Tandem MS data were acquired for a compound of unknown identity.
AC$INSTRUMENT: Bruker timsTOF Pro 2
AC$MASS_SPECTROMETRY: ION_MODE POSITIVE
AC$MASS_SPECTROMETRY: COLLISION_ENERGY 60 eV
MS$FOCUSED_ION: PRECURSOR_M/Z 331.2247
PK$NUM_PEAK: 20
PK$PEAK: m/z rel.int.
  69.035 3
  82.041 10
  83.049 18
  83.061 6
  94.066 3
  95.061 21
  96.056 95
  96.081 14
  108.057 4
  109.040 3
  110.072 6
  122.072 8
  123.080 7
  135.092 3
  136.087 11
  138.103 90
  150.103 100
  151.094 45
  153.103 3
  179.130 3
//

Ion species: [M+H]+. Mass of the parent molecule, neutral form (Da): 330.2168. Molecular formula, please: C17H26N6O. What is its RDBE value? 8. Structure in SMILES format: Cn1nccc1C1OCCC1CNCc1nnc2n1CCCCC2.
